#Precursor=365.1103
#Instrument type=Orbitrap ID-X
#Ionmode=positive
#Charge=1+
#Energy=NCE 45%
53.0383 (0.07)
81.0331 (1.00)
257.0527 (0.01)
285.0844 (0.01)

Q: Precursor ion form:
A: [M+H]+
Q: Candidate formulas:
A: C11H23F2N2O5PS (-0.9 ppm), C13H16ClF3N6O (+1.1 ppm), C18H15F3N2O3 (-1.2 ppm), C13H21N2O8P (-1.5 ppm), C12H21Cl2F3N4O (-3.9 ppm); 65 CHNOPSFCl formulas within 5 ppm
Q: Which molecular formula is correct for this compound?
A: C18H15F3N2O3
Q: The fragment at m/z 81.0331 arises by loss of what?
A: C13H11F3N2O2
Q: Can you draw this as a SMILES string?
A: CCOC(=O)c1cnc2c(C(F)(F)F)cccc2c1NCc1ccco1
